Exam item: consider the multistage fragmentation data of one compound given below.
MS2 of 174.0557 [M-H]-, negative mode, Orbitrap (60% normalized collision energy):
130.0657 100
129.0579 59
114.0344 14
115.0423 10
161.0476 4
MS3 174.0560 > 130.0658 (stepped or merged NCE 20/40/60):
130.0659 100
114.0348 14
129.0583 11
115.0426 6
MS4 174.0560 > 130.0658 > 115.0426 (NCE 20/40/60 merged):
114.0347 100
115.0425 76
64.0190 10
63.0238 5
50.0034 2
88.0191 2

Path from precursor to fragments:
C10H8NO2- -(CO2)-> C9H8N- -(CH3)-> C8H5N-
{"formula": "C10H9NO2", "smiles": "Cc1ccc2cc(C(=O)O)[nH]c2c1"}
